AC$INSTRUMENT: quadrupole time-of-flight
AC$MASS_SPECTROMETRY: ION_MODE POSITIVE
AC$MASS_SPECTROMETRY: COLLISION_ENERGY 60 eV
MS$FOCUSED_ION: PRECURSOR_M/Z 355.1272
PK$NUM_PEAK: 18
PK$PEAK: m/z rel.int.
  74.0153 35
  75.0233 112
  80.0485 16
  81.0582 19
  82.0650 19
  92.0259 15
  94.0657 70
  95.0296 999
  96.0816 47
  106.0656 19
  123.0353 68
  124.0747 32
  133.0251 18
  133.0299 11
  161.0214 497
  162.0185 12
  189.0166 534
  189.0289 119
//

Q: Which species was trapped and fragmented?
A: [M+H]+
Q: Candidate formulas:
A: C17H17F3N2O3 (+2.2 ppm), C16H22ClF3O3 (-2.9 ppm), C13H13F3N8O (+9.8 ppm); 93 CHNOPSFCl formulas within 10 ppm
Q: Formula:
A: C17H17F3N2O3
Q: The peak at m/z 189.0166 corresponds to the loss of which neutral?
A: C9H14N2O
Q: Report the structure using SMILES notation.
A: Cn1cccc1C1COCCN1C(=O)c1cccc(OC(F)(F)F)c1
